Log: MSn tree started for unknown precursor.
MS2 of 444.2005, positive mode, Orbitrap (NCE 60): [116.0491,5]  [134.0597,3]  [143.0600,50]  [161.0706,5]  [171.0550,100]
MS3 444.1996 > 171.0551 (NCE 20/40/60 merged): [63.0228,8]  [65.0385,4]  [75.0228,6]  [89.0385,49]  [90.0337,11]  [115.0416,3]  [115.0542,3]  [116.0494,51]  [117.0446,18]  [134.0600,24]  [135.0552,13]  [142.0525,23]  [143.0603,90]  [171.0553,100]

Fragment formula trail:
C23H25F3N5O+ -(C13H18F3N3)-> C10H7N2O+
Q: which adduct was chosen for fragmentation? [M+H]+. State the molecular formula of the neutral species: C23H24F3N5O. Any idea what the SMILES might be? CN(CC1CCN(C(=O)c2cccc(-n3cccn3)c2)CC1)c1cc(C(F)(F)F)ccn1.
